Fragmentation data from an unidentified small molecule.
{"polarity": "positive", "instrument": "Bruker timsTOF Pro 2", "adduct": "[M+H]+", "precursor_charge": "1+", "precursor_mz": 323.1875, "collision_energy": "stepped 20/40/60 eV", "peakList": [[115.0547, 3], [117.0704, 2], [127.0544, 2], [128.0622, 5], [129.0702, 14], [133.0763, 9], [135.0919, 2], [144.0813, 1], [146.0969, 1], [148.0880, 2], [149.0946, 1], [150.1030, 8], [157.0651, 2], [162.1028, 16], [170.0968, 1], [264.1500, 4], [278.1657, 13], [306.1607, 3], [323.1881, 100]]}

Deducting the [M+H]+ adduct from the precursor gives 323.1875 - 1.0073 = 322.1802 Da.
With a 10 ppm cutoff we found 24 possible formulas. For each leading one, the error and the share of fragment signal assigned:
C16H23FN4O2 -0.9 ppm, 95%
C19H22N4O +2.7 ppm, 100%
C9H20F2N10O +3.9 ppm, 66%
C12H19FN10 +7.5 ppm, 77%
C16H26N4OS -7.8 ppm, 78%
Fragment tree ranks C19H22N4O first (+2.7 ppm, RDBE 11).
Explained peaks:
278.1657 C18H20N3+, loss of formamide (or NH3 + CO) (CH3NO)
264.1500 C17H18N3+, loss of C2H5NO
162.1028 C9H12N3+, loss of C10H11NO
150.1030 C8H12N3+, loss of C11H11NO
133.0763 C8H9N2+, loss of C11H14N2O
129.0702 C10H9+, loss of C9H14N4O
128.0622 C10H8+, loss of C9H15N4O
Structure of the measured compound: 2-[2-(2-cyclopropyl-6-methylpyrimidin-4-yl)-1,2,3,4-tetrahydroisoquinolin-5-yl]acetamide, C19H22N4O, Cc1cc(N2CCc3c(CC(N)=O)cccc3C2)nc(C2CC2)n1.
